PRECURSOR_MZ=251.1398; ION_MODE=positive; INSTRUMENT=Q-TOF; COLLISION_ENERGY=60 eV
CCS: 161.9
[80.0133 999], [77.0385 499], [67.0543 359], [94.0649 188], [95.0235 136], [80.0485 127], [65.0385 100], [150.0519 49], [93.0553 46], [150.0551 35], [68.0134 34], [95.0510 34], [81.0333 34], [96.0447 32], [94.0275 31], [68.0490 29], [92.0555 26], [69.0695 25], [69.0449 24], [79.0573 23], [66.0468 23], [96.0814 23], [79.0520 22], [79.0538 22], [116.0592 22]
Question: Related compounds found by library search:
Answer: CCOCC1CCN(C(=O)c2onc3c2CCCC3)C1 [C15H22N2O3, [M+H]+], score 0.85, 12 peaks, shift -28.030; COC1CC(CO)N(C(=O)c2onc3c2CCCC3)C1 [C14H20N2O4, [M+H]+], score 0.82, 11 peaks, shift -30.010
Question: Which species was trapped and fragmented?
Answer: [M+H]+
Question: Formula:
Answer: C13H18N2O3
Question: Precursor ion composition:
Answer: C13H19N2O3+
Question: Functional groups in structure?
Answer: amide, alcohol
Question: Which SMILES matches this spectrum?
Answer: C1CCCc2c1noc2C(=O)NC1CC(CO)C1
